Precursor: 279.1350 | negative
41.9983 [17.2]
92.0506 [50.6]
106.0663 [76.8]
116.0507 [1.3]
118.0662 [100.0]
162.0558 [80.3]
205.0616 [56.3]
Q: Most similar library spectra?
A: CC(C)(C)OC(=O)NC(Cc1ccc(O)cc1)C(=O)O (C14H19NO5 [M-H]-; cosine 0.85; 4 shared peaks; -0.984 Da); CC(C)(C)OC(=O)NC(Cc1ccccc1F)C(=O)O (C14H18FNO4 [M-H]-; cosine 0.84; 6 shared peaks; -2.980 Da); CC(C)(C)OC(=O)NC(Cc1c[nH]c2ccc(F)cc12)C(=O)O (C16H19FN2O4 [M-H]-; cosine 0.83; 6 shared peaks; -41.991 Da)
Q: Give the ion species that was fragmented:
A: [M-H]-
Q: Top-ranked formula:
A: C14H20N2O4
Q: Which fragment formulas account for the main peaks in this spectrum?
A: 205.0616 C10H9N2O3-; 162.0558 C9H8NO2-; 118.0662 C8H8N-; 106.0663 C7H8N-; 92.0506 C6H6N-; 41.9983 CNO-
Q: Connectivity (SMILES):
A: Cc1cc(CC(NC(=O)OC(C)(C)C)C(=O)O)ccn1
Q: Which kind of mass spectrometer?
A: Orbitrap ID-X, MSn scans merged into one pseudo-MS2
Q: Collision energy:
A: merged NCE 15/20/40/60
